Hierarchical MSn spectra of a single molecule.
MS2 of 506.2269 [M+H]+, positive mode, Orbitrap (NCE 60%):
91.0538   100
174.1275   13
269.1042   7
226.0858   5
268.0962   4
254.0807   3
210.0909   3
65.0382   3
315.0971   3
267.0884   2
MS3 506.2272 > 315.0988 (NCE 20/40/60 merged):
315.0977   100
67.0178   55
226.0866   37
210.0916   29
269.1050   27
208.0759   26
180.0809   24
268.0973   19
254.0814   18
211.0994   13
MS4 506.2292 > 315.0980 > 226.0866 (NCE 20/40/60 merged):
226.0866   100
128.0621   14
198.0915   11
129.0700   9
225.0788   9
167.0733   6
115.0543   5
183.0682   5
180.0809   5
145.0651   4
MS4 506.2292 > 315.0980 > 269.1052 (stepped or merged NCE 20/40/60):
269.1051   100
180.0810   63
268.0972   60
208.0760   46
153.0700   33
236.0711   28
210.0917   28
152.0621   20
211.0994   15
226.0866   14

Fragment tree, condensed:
C28H32N3O6+ -(C12H17NO)-> C16H15N2O5+ -(C2H3NO3)-> C14H12NO2+
C28H32N3O6+ -(C12H17NO)-> C16H15N2O5+ -(NO2)-> C16H15NO3+
1. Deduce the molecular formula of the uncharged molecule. C28H31N3O6
2. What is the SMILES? O=[N+]([O-])c1cccc(C2C(C(=O)OC)=C(C)NC(C)=C2C(=O)OC2CCCN(Cc3ccccc3)C2)c1
3. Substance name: Benidipine
